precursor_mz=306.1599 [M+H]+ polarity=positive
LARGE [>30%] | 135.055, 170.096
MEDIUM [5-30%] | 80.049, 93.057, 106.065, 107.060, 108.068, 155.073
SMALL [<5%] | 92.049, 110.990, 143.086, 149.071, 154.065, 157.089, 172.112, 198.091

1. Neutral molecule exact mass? 305.1528
2. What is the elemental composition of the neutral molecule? C19H19N3O
3. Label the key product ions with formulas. 170.096 C12H12N+; 155.073 C11H9N+; 135.055 C7H7N2O+; 107.060 C6H7N2+; 93.057 C6H7N+
4. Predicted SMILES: Cc1ccc(-n2cccc2CC(=O)NCc2ccncc2)cc1
5. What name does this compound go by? 2-[1-(4-METHYLPHENYL)-1H-PYRROL-2-YL]-N-[(PYRIDIN-4-YL)METHYL]ACETAMIDE
6. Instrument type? Orbitrap ID-X
7. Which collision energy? NCE 60%
